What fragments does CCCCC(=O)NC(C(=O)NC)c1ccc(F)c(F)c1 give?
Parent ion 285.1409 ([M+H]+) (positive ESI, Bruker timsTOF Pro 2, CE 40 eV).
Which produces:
>30%: 142.047 [C7H6F2N+],156.063 [C8H8F2N+]
5-30%: 115.035 [C6H5F2+]
<5%: 77.045
Ion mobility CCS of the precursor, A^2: 242.5
